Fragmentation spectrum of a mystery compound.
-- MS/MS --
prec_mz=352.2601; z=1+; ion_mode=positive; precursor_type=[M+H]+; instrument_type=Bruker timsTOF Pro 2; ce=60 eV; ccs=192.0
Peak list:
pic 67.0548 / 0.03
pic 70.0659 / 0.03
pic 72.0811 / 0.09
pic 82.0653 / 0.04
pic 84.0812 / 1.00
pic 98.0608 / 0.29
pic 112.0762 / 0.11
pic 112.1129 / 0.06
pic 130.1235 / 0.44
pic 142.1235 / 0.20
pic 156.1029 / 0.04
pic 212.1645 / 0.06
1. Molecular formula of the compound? C19H33N3O3
2. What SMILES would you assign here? CC1COC(C)(C)CN1C(=O)C1CCCN(C(=O)NC2CCCC2)C1
